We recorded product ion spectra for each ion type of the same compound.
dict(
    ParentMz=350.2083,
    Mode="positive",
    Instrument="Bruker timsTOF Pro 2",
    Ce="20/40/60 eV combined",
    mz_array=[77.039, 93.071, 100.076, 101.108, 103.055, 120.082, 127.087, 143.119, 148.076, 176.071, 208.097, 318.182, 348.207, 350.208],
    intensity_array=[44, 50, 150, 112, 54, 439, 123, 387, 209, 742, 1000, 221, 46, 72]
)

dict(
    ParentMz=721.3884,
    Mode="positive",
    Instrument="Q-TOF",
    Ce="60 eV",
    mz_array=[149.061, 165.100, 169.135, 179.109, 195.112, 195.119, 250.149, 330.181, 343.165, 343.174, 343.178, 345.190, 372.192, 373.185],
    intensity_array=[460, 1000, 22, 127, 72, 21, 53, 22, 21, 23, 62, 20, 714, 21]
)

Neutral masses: 349.2010 from 350.2083 as [M+H]+; 349.1996 from 721.3884 as [2M+Na]+.
What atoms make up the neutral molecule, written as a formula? C18H27N3O4. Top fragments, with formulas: from the [M+H]+ precursor, 318.182 C17H24N3O3+, 208.097 C11H14NO3+, 176.071 C10H10NO2+, 143.119 C7H15N2O+, 120.082 C8H10N+. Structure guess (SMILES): CCCc1c(C(=O)N2CCCN(C(C)=O)CC2)[nH]c(C)c1C(=O)OC.
